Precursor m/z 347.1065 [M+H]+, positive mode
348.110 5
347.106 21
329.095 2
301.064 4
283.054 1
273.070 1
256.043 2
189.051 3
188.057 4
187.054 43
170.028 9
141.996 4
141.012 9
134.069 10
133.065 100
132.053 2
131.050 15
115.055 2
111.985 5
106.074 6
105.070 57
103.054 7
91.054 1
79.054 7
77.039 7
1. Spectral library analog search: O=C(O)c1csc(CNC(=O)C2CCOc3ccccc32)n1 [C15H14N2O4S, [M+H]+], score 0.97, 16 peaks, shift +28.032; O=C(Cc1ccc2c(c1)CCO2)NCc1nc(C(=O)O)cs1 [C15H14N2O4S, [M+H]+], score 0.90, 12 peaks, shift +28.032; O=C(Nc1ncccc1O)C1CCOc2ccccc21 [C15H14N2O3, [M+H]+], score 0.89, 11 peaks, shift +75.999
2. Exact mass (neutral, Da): 346.0987
3. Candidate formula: C17H18N2O4S
4. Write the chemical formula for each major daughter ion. 170.028 C7H8NO2S+; 141.012 C5H5N2OS+; 133.065 C9H9O+; 131.050 C9H7O+; 105.070 C8H9+
5. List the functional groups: ester, amide, benzene ring, thiazole
6. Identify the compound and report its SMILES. CCOC(=O)c1csc(CNC(=O)C2CCOc3ccccc32)n1
7. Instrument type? Bruker timsTOF Pro 2
8. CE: 20/40/60 eV combined
9. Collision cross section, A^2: 181.3
